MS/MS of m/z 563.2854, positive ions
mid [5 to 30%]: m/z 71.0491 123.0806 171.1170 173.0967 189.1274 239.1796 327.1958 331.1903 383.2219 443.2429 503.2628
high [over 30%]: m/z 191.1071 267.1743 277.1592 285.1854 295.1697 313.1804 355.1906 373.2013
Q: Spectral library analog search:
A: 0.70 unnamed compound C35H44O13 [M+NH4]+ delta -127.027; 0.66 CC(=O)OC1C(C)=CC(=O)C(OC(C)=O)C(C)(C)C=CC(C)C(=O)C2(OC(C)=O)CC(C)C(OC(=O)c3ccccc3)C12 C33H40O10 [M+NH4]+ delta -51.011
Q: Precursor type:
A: [M+H]+
Q: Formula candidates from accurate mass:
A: C30H42O10 (+0.6 ppm), C24H40F6N4O2S (+0.9 ppm), C27H48ClN2O4PS (+3.6 ppm); 171 CHNOPSFCl formulas within 5 ppm
Q: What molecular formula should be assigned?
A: C30H42O10
Q: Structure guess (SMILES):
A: C12(OC(C)=O)CC(C)C(OC(=O)CCC)C1C(OC(C)=O)C1(C)C(=O)C3C(OC(C)=O)C(C)(C)CC3C1(C)C2=O
Q: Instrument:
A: Orbitrap ID-X
Q: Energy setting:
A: 20% (normalized)
